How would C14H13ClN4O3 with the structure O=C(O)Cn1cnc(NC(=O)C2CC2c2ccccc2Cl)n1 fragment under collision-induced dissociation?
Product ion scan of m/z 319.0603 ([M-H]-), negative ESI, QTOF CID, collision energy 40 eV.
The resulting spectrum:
high (above 30% of base peak): 68.0255	219.0343
mid (5-30%): 110.0359	151.0325	194.0383
low (below 5%): 221.0277
CCS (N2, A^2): 172.5
